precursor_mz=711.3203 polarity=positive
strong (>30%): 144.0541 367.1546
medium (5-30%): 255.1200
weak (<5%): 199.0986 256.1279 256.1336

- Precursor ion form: [2M+Na]+
- Write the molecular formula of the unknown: C18H21FN4O2
- Formula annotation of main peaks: 367.1546 C18H21FN4NaO2+
- functional_groups: amide, benzene ring, piperazine, pyrimidine, aryl fluoride
- Proposed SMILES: Cc1ccnc(N2CCN(C(=O)C(C)Oc3ccccc3F)CC2)n1
- Which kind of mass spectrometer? Bruker timsTOF Pro 2
- Energy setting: 60 eV
- Collision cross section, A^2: 279.3
